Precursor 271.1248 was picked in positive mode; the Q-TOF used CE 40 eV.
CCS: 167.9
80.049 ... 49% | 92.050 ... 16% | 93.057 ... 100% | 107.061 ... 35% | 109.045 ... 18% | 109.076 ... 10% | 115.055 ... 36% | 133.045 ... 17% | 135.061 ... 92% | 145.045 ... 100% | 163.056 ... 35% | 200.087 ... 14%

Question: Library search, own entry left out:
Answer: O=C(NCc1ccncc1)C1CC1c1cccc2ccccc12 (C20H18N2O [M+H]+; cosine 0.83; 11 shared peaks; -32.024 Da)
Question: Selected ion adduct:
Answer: [M+H]+
Question: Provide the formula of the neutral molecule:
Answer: C16H15FN2O
Question: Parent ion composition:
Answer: C16H16FN2O+
Question: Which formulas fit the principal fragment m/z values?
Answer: 145.045 C10H6F+, 135.061 C9H8F+, 93.057 C6H7N+
Question: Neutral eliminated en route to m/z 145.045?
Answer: C6H10N2O
Question: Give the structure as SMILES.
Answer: O=C(NCc1ccncc1)C1CC1c1ccccc1F
